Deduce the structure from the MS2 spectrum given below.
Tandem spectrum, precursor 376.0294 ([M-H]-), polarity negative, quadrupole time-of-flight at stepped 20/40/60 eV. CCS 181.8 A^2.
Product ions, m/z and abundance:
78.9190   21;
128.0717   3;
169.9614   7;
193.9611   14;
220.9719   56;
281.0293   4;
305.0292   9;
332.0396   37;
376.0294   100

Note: [M-H]- assumed; M = 376.0294 + 1.0073 = 377.0367 Da.
Allowing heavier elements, C16H16BrN3O3 fits at -2.2 ppm (RDBE 10).
Fragment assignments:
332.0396 C15H15BrN3O-, loss of carbon dioxide (CO2)
305.0292 C14H14BrN2O-, loss of C2HNO2
220.9719 C9H6BrN2-, loss of C7H9NO3
128.0717 C6H10NO2-, loss of C10H5BrN2O
78.9190 Br-, loss of C16H15N3O3; bromide
Rough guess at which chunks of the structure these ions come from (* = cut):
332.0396 *C1CCCN(C(=O)c2cnn(-c3ccc(Br)cc3)c2)C1
220.9719 *c1cnn(-c2ccc(Br)cc2)c1
128.0717 *N1CCCC(C(=O)O)C1
The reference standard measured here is 1-[1-(4-bromophenyl)-1H-pyrazole-4-carbonyl]piperidine-3-carboxylic acid, C16H16BrN3O3, O=C(O)C1CCCN(C(=O)c2cnn(-c3ccc(Br)cc3)c2)C1.
